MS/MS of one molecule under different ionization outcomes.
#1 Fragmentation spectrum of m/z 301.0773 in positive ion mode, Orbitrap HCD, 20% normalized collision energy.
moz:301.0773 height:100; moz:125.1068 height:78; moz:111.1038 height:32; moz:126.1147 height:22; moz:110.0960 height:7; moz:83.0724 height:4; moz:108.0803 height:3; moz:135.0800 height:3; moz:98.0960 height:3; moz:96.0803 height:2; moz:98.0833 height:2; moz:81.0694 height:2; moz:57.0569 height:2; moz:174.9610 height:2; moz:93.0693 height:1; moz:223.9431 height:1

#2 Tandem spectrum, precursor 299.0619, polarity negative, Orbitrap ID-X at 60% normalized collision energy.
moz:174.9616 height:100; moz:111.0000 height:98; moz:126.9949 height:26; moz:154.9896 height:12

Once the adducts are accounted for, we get 300.0700 from 301.0773 as [M+H]+, 300.0692 from 299.0619 as [M-H]-.
formula: C13H17ClN2O2S
fragments: from the [M-H]- precursor, 174.9616 C6H4ClO2S-; 111.0000 C6H4Cl-
smiles: O=S(=O)(NN=C1CCCCCC1)c1ccc(Cl)cc1
